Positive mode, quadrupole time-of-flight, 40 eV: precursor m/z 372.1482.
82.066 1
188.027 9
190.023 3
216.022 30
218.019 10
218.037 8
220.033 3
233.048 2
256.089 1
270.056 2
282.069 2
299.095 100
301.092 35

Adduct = [M+H]+
Neutral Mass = 371.1401
Formula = C20H22ClN3O2
Precursor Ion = C20H23ClN3O2+
Fragments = 299.095 C17H16ClN2O+; 218.037 C12H9ClNO+; 216.022 C12H7ClNO+; 188.027 C11H7ClN+
Groups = amide; benzene ring; pyridine; aryl chloride
Name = 5-(4-chlorophenyl)-N-[1-(ethylcarbamoyl)cyclopentyl]pyridine-3-carboxamide
Smiles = c1(C(=O)NC2(C(=O)NCC)CCCC2)cncc(-c2ccc(Cl)cc2)c1
